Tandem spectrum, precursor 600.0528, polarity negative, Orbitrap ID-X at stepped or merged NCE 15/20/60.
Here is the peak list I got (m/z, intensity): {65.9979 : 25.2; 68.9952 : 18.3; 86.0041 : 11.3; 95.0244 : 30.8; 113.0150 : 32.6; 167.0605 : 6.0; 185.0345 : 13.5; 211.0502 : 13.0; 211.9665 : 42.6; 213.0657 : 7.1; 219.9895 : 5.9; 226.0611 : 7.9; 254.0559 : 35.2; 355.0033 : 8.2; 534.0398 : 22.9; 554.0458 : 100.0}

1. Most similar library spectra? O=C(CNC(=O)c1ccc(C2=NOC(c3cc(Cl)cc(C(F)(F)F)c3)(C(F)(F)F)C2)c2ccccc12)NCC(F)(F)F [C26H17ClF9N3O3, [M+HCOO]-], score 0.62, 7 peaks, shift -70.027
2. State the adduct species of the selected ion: [M+HCOO]-
3. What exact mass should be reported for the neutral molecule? 555.0551
4. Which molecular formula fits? C22H17Cl2F6N3O3
5. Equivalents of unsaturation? 12
6. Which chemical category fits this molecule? Benzenoids > Benzene and substituted derivatives > Benzoic acids and derivatives
7. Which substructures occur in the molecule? amide; benzene ring; trifluoromethyl; aryl chloride
8. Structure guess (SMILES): Cc1cc(C2=NOC(c3cc(Cl)cc(Cl)c3)(C(F)(F)F)C2)ccc1C(=O)NCC(=O)NCC(F)(F)F
9. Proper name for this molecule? Fluralaner
